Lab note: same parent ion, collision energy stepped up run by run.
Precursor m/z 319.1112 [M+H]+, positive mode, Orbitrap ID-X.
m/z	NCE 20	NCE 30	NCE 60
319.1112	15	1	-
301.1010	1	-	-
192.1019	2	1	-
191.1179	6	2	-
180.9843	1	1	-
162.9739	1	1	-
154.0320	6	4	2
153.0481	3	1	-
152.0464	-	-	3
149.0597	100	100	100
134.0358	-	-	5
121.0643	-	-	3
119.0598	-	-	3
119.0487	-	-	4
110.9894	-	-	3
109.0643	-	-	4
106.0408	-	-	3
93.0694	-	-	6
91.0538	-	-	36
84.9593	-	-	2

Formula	C16H18N2O3S
Smiles	COc1c(C)cccc1C(=O)NCCNC(=O)c1cccs1
